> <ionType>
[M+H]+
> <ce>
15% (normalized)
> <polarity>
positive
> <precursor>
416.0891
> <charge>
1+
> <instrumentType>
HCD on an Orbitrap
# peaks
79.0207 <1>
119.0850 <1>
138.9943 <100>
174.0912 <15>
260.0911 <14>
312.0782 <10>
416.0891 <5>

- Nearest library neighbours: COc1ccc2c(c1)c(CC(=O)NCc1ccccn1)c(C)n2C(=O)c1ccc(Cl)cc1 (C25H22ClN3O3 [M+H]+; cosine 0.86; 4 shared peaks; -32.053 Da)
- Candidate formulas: C21H18ClNO6 (-1.1 ppm), C20H13ClF3N5 (+1.6 ppm), C16H18ClF4NO5 (+2.1 ppm), C20H10FN7O3 (-2.6 ppm); 117 CHNOPSFCl formulas within 5 ppm
- Empirical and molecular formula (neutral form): C21H18ClNO6
- Label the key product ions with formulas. 260.0911 C14H14NO4+, 174.0912 C11H12NO+, 138.9943 C7H4ClO+
- Putative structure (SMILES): COc1ccc2c(c1)c(CC(=O)OCC(=O)O)c(C)n2C(=O)c1ccc(Cl)cc1
- Any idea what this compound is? acemetacin
